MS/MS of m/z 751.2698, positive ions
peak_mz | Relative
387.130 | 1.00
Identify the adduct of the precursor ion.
[2M+Na]+
Which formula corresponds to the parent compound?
C19H19F3N2O2
Instrument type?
Bruker timsTOF Pro 2
Energy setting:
20 eV
CCS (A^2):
259.6
